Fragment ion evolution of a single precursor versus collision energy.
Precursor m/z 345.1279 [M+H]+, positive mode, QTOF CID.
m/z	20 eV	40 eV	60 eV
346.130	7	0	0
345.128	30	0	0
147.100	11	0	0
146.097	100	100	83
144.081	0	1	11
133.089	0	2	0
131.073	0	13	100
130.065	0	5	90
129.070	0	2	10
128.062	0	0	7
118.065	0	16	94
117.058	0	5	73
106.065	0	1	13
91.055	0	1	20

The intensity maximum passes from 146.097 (C10H12N+) at low energy to 131.073 (C9H9N+) at high energy.
Question: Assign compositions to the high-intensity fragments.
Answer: 146.097 C10H12N+; 144.081 C10H10N+; 131.073 C9H9N+; 130.065 C9H8N+; 129.070 C10H9+; 118.065 C8H8N+; 117.058 C8H7N+; 106.065 C7H8N+
Question: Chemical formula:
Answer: C18H20N2O3S
Question: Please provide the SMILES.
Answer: CC1Cc2ccccc2N1CC(=O)Nc1cccc(S(C)(=O)=O)c1
